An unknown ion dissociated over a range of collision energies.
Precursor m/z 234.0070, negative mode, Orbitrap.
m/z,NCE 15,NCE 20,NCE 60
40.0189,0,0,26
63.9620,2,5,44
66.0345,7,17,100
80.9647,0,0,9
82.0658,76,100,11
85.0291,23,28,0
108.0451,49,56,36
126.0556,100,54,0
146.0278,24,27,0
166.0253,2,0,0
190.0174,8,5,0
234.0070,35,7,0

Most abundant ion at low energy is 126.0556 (C6H8NO2-); at high energy it is 66.0345 (C4H4N-).
Q: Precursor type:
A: [M-H]-
Q: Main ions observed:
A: 146.0278 C5H8NO2S-, 126.0556 C6H8NO2-, 108.0451 C6H6NO-, 85.0291 C4H5O2-, 82.0658 C5H8N-, 66.0345 C4H4N-, 63.9620 O2S-, 40.0189 C2H2N-
Q: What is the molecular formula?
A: C7H9NO6S
Q: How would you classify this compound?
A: Amino acids, peptides, and analogues
Q: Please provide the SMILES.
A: NC1(C(=O)O)CS(=O)(=O)C2C(C(=O)O)C21
